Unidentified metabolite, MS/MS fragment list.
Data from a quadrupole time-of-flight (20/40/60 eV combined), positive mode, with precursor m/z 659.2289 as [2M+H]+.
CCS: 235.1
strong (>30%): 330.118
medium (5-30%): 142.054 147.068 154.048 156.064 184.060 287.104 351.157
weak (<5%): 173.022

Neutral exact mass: 329.1100
The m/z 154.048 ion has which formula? C5H7F3NO+
Which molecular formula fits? C13H14F3N5O2
How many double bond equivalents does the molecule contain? 8
Please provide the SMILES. CN(CC(O)C(F)(F)F)C(=O)Cn1nnc(-c2ccccc2)n1
